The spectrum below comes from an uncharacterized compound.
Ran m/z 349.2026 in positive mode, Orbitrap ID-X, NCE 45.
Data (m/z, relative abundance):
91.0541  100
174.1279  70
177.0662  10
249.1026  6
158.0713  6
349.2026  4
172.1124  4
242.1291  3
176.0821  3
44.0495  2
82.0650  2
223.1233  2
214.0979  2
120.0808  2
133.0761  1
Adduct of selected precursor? [M+H]+
Exact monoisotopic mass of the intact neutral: 348.1950
Note: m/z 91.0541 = C7H7+
Are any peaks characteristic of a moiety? 91.0541 = benzyl/tropylium
MolecularFormula: C21H24N4O
Substructures: amide, tertiary amine, benzene ring, pyridine, piperidine, imidazole
Can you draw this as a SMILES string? Cc1ccn2cc(C(=O)NC3CCN(Cc4ccccc4)CC3)nc2c1
